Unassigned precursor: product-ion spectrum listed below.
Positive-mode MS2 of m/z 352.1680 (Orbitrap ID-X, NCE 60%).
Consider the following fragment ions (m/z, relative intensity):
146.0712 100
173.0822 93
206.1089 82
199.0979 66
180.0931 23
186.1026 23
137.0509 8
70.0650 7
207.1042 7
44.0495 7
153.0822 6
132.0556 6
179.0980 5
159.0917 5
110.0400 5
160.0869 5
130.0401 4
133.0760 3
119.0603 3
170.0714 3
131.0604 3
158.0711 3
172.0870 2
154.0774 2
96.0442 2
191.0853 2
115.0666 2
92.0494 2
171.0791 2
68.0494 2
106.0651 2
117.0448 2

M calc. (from [M+H]+): 352.1680 - 1.0073 = 351.1607 Da
At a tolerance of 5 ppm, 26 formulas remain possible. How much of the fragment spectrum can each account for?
C18H18FN7 -0.1 ppm, 100%
C20H21F4N -0.8 ppm, 69%
C15H19F2N7O -3.4 ppm, 100%
C17H22FN3O4 +3.7 ppm, 65%
C13H21N9OS +5.0 ppm, 71%
Result: C18H18FN7 (-0.1 ppm, RDBE 13). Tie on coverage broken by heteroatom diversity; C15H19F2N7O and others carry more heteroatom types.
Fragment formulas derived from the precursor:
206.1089 C11H13FN3+, loss of C7H6N4
199.0979 C11H11N4+, loss of C7H8FN3
186.1026 C11H12N3+, loss of C7H7FN4
180.0931 C9H11FN3+, loss of C9H8N4
173.0822 C9H9N4+, loss of C9H10FN3
146.0712 C8H8N3+, loss of C10H11FN4
137.0509 C7H6FN2+, loss of C11H13N5
Proposed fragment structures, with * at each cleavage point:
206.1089 *CCN(CC*)c1ncnc(C2CC2)c1F
199.0979 *CCN(CC*)c1ncnc2cnccc12
137.0509 *c1ncnc(C2CC2)c1F
Structure: Fc1c(C2CC2)ncnc1N1CCN(c2ncnc3cnccc23)CC1 (C18H18FN7).
